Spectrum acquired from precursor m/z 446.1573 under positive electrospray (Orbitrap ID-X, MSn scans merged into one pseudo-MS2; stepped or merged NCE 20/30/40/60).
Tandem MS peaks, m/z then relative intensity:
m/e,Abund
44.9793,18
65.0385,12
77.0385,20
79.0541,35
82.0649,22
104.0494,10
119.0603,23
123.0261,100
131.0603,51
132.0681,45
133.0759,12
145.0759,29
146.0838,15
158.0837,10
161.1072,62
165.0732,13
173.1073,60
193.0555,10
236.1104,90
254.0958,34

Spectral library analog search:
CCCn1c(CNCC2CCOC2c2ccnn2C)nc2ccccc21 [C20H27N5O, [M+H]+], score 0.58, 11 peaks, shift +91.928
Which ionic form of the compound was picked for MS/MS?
[M+H]+
Elemental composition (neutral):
C22H27N3O3S2
Q: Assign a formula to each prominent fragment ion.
236.1104 C13H18NOS+, 161.1072 C10H13N2+, 123.0261 C7H7S+
Give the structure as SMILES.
CC(C)Sc1ccc(CC(=O)NCCN2c3ccccc3N(C3CC3)S2(=O)=O)cc1
